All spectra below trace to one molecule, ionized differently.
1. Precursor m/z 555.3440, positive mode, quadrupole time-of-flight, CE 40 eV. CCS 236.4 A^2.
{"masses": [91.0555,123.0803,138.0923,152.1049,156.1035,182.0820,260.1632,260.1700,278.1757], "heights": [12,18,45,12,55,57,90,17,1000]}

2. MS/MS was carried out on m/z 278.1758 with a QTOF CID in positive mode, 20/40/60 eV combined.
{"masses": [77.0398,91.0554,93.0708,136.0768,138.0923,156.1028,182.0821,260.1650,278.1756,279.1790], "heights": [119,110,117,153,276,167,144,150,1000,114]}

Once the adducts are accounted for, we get 277.1684 from 555.3440 as [2M+H]+; 277.1685 from 278.1758 as [M+H]+.
1. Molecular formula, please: C16H23NO3
2. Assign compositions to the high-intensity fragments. from the [M+H]+ precursor, 260.1650 C16H22NO2+, 182.0821 C9H12NO3+, 156.1028 C8H14NO2+, 138.0923 C8H12NO+, 136.0768 C8H10NO+
3. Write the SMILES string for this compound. O=C(O)C1CC12CCN(C(=O)CC1=CCCCC1)CC2
4. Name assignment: 6-[2-(cyclohex-1-en-1-yl)acetyl]-6-azaspiro[2.5]octane-1-carboxylic acid
